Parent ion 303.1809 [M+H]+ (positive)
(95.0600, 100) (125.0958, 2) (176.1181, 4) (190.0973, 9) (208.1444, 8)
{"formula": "C16H22N4O2", "fragments": "208.1444 C11H18N3O+, 190.0973 C10H12N3O+, 95.0600 C5H7N2+", "rdbe": "8", "groups": "methoxy, tertiary amine, pyridine, pyrrolidine, pyrazole", "smiles": "COC1CC(COc2cccnc2)N(Cc2ccnn2C)C1", "instrument": "Orbitrap ID-X", "collision_energy": "30% (normalized)"}
